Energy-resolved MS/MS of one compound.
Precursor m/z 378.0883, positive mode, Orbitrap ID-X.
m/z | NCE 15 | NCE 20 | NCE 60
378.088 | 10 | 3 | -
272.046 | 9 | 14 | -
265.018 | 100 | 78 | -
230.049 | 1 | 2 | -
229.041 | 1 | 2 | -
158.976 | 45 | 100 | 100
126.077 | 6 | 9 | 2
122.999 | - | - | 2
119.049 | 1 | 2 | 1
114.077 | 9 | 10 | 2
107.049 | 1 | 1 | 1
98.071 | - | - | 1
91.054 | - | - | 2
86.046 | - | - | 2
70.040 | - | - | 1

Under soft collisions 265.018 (C14H11Cl2O+) leads; under hard collisions 158.976 (C7H5Cl2+) leads.
{"adduct": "[M+H]+", "fragments": "265.018 C14H11Cl2O+, 158.976 C7H5Cl2+, 114.077 C3H8N5+", "formula": "C17H17Cl2N5O", "smiles": "CCn1nnc(NCc2ccccc2OCc2ccc(Cl)cc2Cl)n1"}
